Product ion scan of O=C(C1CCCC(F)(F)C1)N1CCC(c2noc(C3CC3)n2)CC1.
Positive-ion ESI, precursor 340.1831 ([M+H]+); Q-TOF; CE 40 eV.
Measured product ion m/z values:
mass = [79.054, 99.061, 109.076, 126.103, 127.087, 194.129, 320.178];
height = [12, 79, 20, 36, 9, 100, 12];
ann = ["C6H7+", "C6H8F+", "C6H9N2+", "C6H12N3+", "", "", "C17H23FN3O2+"]
CCS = 180.2
